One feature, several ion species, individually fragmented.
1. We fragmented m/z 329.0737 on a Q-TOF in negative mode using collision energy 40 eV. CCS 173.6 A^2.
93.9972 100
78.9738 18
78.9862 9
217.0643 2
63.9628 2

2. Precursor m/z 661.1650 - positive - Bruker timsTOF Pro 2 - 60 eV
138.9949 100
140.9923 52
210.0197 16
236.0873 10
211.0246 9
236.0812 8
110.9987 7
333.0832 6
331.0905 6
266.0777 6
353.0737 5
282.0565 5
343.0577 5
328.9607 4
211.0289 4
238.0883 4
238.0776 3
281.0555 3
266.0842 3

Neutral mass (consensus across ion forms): 330.0810 from 329.0737 as [M-H]-, 330.0789 from 661.1650 as [2M+H]+
So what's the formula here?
C14H19ClN2O3S
Annotate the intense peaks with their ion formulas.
from the [2M+H]+ precursor, 138.9949 C7H4ClO+; 110.9987 C6H4Cl+
Which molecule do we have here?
N-{[1-(2-chlorobenzoyl)piperidin-2-yl]methyl}methanesulfonamide
Assigned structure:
CS(=O)(=O)NCC1CCCCN1C(=O)c1ccccc1Cl
